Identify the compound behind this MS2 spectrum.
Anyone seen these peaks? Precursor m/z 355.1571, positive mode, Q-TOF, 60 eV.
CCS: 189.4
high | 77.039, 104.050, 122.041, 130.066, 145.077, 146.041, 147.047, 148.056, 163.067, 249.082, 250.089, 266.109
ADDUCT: [M+H]+
PRECURSOR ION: C19H20FN4O2+
FRAGMENTS: 266.109 C16H13FN3+, 249.082 C16H10FN2+, 163.067 C9H8FN2+, 146.041 C9H5FN+, 77.039 C6H5+
DIAGNOSTIC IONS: 77.039 = phenyl
FORMULA: C19H19FN4O2
GROUPS: urea, benzene ring, pyrazole, aryl fluoride
SMILES: CCONC(=O)NCc1cn(-c2ccccc2)nc1-c1ccc(F)cc1
